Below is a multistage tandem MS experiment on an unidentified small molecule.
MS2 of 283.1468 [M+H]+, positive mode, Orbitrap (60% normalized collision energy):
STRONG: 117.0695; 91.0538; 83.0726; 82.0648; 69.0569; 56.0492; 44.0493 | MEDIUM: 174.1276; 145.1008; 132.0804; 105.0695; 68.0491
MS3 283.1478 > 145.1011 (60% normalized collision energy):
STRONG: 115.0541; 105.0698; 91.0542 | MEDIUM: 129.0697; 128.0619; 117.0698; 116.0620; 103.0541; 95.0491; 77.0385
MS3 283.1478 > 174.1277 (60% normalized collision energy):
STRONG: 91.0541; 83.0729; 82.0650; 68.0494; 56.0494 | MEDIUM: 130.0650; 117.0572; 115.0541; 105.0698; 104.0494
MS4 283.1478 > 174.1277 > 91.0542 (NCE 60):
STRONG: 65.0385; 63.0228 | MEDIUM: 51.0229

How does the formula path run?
C14H23N2O2S+ -(C3H10N2O2S)-> C11H13+
C14H23N2O2S+ -(C2H7NO2S)-> C12H16N+ -(C5H9N)-> C7H7+
Question: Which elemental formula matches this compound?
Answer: C14H22N2O2S
Question: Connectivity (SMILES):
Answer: CN(C)S(=O)(=O)N1CCC(Cc2ccccc2)CC1
Question: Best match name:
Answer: 4-benzyl-N,N-dimethylpiperidine-1-sulfonamide
